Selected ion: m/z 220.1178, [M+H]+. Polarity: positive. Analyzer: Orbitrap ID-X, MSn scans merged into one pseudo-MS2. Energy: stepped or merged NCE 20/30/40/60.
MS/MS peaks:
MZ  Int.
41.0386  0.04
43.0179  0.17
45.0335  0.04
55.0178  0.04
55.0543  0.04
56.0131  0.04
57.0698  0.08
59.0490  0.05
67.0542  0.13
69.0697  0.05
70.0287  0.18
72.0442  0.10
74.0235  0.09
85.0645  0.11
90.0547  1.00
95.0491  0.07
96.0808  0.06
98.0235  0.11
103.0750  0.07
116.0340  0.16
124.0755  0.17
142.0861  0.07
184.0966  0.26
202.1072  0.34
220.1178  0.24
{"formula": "C9H17NO5", "fragments": "202.1072 C9H16NO4+, 184.0966 C9H14NO3+, 90.0547 C3H8NO2+, 70.0287 C3H4NO+, 43.0179 C2H3O+", "np_class": "Amino acids and Peptides > Small peptides > Dipeptides", "smiles": "CC(C)(CO)C(O)C(=O)NCCC(=O)O", "name": "pantothenic acid"}
